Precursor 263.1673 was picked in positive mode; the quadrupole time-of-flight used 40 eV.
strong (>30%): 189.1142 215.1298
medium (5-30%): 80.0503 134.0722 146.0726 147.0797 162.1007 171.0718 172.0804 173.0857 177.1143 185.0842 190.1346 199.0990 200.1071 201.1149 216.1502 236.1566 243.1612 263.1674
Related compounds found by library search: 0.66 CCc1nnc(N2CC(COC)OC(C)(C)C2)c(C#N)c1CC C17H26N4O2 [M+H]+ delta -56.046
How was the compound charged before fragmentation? [M+H]+
Monoisotopic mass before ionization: 262.1594
State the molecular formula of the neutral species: C14H19FN4
MS2 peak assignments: 243.1612 C14H19N4+; 236.1566 C13H19FN3+; 215.1298 C12H15N4+; 201.1149 C11H13N4+; 200.1071 C11H12N4+; 199.0990 C11H11N4+; 189.1142 C10H13N4+; 147.0797 C8H9N3+
Assigned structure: CCc1nnc(N2CCCC(F)C2)c(C#N)c1CC
